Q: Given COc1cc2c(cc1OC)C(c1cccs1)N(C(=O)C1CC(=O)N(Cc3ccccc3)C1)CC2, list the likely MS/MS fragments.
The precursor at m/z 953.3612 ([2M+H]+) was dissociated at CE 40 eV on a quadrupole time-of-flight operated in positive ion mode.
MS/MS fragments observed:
ion at 219.1135, 0.203
ion at 259.0791, 0.209
ion at 303.1336, 0.072
ion at 358.1113, 0.040
ion at 393.1817, 1.000
CCS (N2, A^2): 292.0
